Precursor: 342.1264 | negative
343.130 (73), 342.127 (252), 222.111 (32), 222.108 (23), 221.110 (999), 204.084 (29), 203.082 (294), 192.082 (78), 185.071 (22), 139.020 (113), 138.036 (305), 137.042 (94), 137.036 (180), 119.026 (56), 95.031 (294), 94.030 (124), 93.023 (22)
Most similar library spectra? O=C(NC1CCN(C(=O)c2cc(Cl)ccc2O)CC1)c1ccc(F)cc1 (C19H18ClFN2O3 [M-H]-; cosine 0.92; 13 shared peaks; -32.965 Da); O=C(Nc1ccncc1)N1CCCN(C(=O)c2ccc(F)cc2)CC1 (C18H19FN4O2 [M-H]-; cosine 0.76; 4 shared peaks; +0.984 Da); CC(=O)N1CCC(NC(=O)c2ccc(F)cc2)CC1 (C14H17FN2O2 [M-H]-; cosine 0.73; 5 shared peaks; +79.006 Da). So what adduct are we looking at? [M-H]-. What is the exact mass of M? 343.1332. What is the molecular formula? C18H18FN3O3. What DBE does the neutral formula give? 11. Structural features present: amide, benzene ring, pyridine, piperidine, aryl fluoride. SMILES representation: O=C(NC1CCN(C(=O)c2cccnc2O)CC1)c1ccc(F)cc1. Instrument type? Bruker timsTOF Pro 2. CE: 40 eV. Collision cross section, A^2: 178.1.
